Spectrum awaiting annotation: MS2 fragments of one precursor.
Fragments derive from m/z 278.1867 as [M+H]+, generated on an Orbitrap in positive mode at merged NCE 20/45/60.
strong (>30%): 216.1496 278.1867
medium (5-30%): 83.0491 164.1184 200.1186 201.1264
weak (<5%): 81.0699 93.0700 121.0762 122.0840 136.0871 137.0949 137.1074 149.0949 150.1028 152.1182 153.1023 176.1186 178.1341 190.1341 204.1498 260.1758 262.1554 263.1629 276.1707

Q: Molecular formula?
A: C15H23N3O2
Q: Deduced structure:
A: Cc1cc(C(C)C)nc(N2CCC(CC(=O)O)CC2)n1
